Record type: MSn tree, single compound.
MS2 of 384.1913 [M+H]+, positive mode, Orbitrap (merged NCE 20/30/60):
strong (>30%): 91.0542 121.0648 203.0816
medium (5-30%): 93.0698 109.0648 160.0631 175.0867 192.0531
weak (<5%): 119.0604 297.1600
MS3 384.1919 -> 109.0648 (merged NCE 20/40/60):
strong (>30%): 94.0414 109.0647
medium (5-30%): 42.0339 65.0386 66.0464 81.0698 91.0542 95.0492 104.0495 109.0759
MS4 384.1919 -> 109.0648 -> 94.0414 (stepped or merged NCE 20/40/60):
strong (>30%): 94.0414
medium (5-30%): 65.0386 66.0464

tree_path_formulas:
C21H26N3O4+ -(C14H17N3O3)-> C7H9O+ -(CH3)-> C6H6O+
Neutral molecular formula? C21H25N3O4
Write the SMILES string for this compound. COc1ccccc1CN(CCO)C(=O)c1ccc2c(c1)NC(=O)C(C)N2C
